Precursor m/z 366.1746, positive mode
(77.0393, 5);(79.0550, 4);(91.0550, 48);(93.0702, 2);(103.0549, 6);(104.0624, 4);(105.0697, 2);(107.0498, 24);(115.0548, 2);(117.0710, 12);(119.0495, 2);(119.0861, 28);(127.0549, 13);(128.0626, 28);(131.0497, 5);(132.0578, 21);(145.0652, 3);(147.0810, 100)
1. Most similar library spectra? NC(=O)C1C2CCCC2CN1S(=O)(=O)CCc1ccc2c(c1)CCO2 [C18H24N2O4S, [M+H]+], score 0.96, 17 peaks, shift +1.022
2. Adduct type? [M+H]+
3. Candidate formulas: C9H23ClF3N9O (+1.9 ppm), C19H27NO4S (+3.4 ppm), C11H23N7O7 (+3.9 ppm), C11H24ClN9O3 (-4.8 ppm); 56 CHNOPSFCl formulas within 10 ppm
4. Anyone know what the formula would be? C19H27NO4S
5. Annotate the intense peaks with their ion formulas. 147.0810 C10H11O+, 132.0578 C9H8O+, 128.0626 C10H8+, 127.0549 C10H7+, 119.0861 C9H11+, 117.0710 C9H9+, 107.0498 C7H7O+, 91.0550 C7H7+
6. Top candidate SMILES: CCOC1CC2(CCN(S(=O)(=O)CCc3ccc4c(c3)CCO4)C2)C1
7. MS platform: Bruker timsTOF Pro 2
8. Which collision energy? 60 eV
9. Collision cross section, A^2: 177.8
